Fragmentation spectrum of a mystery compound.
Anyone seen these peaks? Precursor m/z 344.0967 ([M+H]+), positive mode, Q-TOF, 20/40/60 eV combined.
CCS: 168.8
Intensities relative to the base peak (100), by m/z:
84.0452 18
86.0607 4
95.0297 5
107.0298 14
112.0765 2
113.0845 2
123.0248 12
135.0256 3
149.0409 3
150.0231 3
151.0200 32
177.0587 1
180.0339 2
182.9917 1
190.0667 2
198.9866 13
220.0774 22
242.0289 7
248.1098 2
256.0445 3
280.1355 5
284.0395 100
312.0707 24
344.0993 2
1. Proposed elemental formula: C15H18FNO5S
2. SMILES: COCCC1COCCN1S(=O)(=O)c1cc2cc(F)ccc2o1
